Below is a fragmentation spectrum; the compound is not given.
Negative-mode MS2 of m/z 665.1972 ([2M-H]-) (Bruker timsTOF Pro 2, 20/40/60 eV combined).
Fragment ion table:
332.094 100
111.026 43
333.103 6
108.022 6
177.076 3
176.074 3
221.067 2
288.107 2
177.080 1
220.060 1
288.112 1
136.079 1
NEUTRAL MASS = 333.1013
PRECURSOR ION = C34H31F2N2O10-
FRAGMENTS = 332.094 C17H15FNO5-, 108.022 C6H4O2-
FORMULA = C17H16FNO5
RDBE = 10
GROUPS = carboxylic acid; amide; benzene ring; pyrrolidine; furan; aryl fluoride
SMILES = O=C(O)C1CCCN1C(=O)c1ccc(COc2ccc(F)cc2)o1
NAME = (2R)-1-{5-[(4-fluorophenoxy)methyl]furan-2-carbonyl}pyrrolidine-2-carboxylic acid
